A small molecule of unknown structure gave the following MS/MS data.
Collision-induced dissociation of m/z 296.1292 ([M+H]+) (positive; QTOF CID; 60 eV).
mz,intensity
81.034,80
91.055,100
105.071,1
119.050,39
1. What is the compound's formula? C18H17NO3
2. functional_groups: amide; benzene ring; furan
3. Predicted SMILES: Cc1ccc(C(=O)N(Cc2ccco2)Cc2ccco2)cc1
